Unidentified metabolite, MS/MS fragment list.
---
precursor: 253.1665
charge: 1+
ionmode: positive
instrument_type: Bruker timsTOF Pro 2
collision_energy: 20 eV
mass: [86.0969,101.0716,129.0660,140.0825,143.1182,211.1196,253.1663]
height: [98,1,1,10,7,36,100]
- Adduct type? [M+H]+
- What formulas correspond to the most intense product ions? 211.1196 C9H15N4O2+, 143.1182 C7H15N2O+, 140.0825 C6H10N3O+, 86.0969 C5H12N+
- Propose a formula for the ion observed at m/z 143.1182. C7H15N2O+
- Can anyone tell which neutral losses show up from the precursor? C3H6 (propene) to 211.1196
- Chemical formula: C12H20N4O2
- Count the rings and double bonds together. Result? 5
- Molecular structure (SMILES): CC(C)N(C)CC(=O)NCc1nc(C2CC2)no1
